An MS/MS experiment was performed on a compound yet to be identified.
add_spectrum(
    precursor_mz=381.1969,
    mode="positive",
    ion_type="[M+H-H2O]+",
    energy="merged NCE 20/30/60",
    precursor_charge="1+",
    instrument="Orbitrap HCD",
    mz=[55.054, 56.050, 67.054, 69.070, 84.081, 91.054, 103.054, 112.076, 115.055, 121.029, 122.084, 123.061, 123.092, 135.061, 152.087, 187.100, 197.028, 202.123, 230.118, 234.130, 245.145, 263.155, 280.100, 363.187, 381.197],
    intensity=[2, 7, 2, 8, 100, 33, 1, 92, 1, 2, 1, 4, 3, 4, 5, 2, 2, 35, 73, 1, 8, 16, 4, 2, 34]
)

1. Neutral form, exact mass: 398.2006
2. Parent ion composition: C23H26FN2O2+
3. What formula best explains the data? C23H27FN2O3
4. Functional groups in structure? amide; alcohol; benzene ring; piperidine; aryl fluoride
5. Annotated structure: CC(O)(CNC(=O)C1CCCN(C(=O)Cc2ccccc2)C1)c1ccc(F)cc1
